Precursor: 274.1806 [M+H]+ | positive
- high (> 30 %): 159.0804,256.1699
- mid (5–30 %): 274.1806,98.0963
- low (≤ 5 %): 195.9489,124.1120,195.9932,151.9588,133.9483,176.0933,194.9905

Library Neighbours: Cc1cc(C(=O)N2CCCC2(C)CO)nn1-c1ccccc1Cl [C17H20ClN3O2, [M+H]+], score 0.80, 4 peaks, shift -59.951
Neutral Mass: 273.1729
Candidate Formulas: C10H23N7S (-0.9 ppm), C17H23NO2 (+1.6 ppm), C14H24FNO3 (-2.6 ppm), C7H21F2N7O2 (+3.1 ppm); 5 CHNOPSFCl formulas within 5 ppm
Formula: C17H23NO2
Fragments: 256.1699 C17H22NO+; 159.0804 C11H11O+; 98.0963 C6H12N+
Smiles: CC1(O)CCCN(C(=O)c2ccc3c(c2)CCCC3)C1
Instrument: Orbitrap ID-X
Collision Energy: NCE 20
